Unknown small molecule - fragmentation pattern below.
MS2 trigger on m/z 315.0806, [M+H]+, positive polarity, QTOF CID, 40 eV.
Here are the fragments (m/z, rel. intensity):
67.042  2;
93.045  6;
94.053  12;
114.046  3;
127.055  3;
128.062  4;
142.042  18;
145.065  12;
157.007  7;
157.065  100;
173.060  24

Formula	C16H14N2O3S
Smiles	COc1ccc2cc(S(=O)(=O)Nc3ccncc3)ccc2c1
